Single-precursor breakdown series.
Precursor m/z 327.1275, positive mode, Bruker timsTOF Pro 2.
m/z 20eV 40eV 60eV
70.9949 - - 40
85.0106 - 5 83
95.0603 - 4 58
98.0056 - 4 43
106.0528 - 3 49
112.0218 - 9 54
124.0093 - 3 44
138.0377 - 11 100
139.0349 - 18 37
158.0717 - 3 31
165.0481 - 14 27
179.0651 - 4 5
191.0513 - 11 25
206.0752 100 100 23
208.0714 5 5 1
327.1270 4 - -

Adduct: [M+H]+
Formula: C17H18N4OS
Name: N-{2-[4-(1-methyl-1H-pyrazol-4-yl)-1,3-thiazol-2-yl]propan-2-yl}benzamide
Smiles: Cn1cc(-c2csc(C(C)(C)NC(=O)c3ccccc3)n2)cn1
